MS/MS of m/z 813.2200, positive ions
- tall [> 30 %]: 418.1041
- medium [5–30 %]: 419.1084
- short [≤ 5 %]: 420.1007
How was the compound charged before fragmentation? [2M+Na]+. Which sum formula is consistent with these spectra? C20H18ClN5O2. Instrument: Bruker timsTOF Pro 2. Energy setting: 40 eV. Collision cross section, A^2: 277.8.
